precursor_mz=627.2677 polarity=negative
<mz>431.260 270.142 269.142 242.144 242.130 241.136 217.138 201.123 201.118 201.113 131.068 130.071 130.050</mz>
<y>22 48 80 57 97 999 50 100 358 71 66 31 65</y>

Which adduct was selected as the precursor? [2M-H]-. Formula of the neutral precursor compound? C16H18N4O3. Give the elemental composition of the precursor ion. C32H35N8O6-. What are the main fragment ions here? 269.142 C15H17N4O-. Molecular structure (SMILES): CC(CC(=O)Nc1ccc(-n2cc(C(=O)O)nn2)cc1)C1CC1. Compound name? 1-[4-(3-cyclopropylbutanamido)phenyl]-1H-1,2,3-triazole-4-carboxylic acid. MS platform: Bruker timsTOF Pro 2. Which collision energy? 60 eV. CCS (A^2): 267.0.
